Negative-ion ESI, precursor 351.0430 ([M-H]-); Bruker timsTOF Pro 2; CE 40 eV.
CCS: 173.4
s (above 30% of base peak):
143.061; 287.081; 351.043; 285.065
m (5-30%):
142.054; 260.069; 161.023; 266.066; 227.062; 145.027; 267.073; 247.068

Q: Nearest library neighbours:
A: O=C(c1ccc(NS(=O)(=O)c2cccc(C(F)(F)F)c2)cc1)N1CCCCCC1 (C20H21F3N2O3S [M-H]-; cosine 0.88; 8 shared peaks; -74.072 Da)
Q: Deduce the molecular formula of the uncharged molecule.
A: C16H11F3N2O2S
Q: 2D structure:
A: O=S(=O)(Nc1ccc2ncccc2c1)c1cccc(C(F)(F)F)c1
Q: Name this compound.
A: N-(quinolin-6-yl)-3-(trifluoromethyl)benzene-1-sulfonamide
